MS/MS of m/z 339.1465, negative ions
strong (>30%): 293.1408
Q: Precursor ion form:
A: [M+HCOO]-
Q: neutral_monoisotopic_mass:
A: 294.1481
Q: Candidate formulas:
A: C17H18N4O (+0.8 ppm), C14H27FOS2 (-1.5 ppm), C15H23N2O2P (-4.8 ppm); 9 CHNOPSFCl formulas within 5 ppm
Q: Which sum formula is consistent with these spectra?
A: C17H18N4O
Q: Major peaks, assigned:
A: 293.1408 C17H17N4O-
Q: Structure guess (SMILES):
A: CC(CNC(=O)Nc1ccc2[nH]ncc2c1)c1ccccc1
Q: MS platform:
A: Orbitrap ID-X
Q: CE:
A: 15% (normalized)
